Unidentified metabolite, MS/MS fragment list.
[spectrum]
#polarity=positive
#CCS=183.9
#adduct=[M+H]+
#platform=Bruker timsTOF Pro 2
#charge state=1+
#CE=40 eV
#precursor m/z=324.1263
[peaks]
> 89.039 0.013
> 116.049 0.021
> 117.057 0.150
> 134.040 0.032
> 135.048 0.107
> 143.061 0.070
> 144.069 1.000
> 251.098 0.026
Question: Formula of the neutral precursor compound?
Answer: C17H14FN5O
Question: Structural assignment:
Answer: N#Cc1ccc(F)cc1CNc1ccc(-n2cc(CO)nn2)cc1
